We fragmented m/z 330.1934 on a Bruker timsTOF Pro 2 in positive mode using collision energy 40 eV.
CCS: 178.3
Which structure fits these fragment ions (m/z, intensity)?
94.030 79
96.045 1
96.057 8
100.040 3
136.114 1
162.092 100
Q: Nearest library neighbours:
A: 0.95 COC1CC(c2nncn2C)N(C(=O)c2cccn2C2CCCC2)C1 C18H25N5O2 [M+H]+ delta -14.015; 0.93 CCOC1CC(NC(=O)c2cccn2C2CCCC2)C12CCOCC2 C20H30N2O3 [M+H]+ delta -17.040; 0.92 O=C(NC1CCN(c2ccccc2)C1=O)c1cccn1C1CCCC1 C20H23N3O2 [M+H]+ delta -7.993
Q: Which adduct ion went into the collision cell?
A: [M+H]+
Q: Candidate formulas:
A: C17H23N5O2 (+2.9 ppm), C12H29FN3O4P (-5.6 ppm), C10H28FN7S2 (+9.0 ppm); 25 CHNOPSFCl formulas within 10 ppm
Q: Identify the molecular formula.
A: C17H23N5O2
Q: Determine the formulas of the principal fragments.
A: 162.092 C10H12NO+, 100.040 C4H6NO2+, 96.057 C4H6N3+, 94.030 C5H4NO+
Q: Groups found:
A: amide; methoxy; pyrrolidine
Q: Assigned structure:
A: COC1CC(c2ncn[nH]2)N(C(=O)c2cccn2C2CCCC2)C1
